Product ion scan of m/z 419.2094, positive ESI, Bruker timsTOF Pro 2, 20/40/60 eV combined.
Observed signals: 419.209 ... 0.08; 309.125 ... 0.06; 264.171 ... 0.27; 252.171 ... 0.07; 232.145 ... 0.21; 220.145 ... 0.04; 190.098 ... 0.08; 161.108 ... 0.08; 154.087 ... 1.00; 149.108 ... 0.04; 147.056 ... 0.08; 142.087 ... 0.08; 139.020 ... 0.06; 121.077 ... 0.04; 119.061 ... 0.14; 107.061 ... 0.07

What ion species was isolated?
[M+H]+
Which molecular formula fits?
C21H27FN4O4
Please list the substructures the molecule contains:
amide, lactam, phenol, methoxy, benzene ring, pyrazole, aryl fluoride
Resolved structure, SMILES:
COCCN1C(=O)CC(CNC(=O)c2c(O)cccc2F)C1c1cnn(C(C)C)c1
